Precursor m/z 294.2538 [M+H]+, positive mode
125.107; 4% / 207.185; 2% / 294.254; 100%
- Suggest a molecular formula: C17H31N3O
- Peak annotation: 125.107 C7H13N2+
- Structure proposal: C1CCC(N=C(NC2CCCCC2)N2CCOCC2)CC1
- Instrument: Orbitrap ID-X
- Which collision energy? NCE 20
